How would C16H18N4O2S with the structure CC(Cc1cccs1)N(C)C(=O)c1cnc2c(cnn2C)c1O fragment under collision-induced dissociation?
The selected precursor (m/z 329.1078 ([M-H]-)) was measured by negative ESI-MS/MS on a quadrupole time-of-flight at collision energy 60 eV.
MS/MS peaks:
65.998,3
79.030,9
91.029,3
118.041,15 <C6H4N3->
119.025,13 <C6H3N2O->
119.049,9
133.028,100
146.036,43 <C7H4N3O->
147.044,88
148.052,56 <C7H6N3O->
173.046,3 <C8H5N4O->
174.031,6 <C8H4N3O2->
174.066,9 <C9H8N3O->
189.044,3
201.042,29
205.072,6 <C9H9N4O2->
216.061,3
216.064,4 <C10H8N4O2->
216.068,4
231.089,13 <C11H11N4O2->
